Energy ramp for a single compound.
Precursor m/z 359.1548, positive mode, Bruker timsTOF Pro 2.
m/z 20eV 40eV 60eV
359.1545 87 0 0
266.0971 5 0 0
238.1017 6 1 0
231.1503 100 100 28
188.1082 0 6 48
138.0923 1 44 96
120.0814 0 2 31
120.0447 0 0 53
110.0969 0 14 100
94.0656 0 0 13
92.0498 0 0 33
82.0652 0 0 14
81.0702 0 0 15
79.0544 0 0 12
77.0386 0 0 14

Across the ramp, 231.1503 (C14H19N2O+) is the base peak at the low end and 110.0969 (C7H12N+) at the high end.
Question: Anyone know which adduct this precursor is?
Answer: [M+H]+
Question: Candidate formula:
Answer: C18H22N4O2S
Question: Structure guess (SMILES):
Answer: s1ccnc1NC(=O)C(C)N1CCC(C(=O)Nc2ccccc2)CC1
Question: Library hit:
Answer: N-phenyl-1-{1-[(1,3-thiazol-2-yl)carbamoyl]ethyl}piperidine-4-carboxamide
